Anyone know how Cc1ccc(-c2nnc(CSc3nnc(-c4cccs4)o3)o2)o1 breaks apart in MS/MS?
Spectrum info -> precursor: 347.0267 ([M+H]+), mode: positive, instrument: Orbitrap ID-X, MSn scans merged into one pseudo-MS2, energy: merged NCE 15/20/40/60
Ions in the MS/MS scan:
53.0386=45
79.0541=3
95.0490=3
107.0490=16
109.0283=100
163.0501=76
287.0598=2
347.0261=10
